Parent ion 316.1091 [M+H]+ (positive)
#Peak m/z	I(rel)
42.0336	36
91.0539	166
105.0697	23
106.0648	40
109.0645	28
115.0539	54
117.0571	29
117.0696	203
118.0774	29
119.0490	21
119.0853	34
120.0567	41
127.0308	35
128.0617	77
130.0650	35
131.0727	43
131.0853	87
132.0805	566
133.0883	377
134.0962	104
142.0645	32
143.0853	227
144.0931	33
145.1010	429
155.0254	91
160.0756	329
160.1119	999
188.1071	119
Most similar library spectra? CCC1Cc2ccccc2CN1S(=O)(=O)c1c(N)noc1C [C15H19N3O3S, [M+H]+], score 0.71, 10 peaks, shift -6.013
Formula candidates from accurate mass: C18H18ClNO2 (-2.5 ppm), C9H20ClFN5O2P (-2.8 ppm), C11H23ClFN3S2 (+3.9 ppm), C12H23Cl2NO4 (+4.5 ppm); 25 CHNOPSFCl formulas within 5 ppm
Molecular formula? C18H18ClNO2
Which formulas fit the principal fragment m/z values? 188.1071 C12H14NO+, 160.1119 C11H14N+, 160.0756 C10H10NO+, 134.0962 C9H12N+, 133.0883 C9H11N+, 132.0805 C9H10N+, 117.0696 C9H9+, 91.0539 C7H7+
Q: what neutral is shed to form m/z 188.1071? C6H5ClO
Unsaturation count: 10
In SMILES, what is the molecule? c12ccc(NC(=O)C(C)Oc3ccccc3Cl)cc1CCC2
Annotated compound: 2-(2-chlorophenoxy)-N-(2,3-dihydro-1H-inden-5-yl)propanamide
MS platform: Orbitrap ID-X
Energy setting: NCE 60%
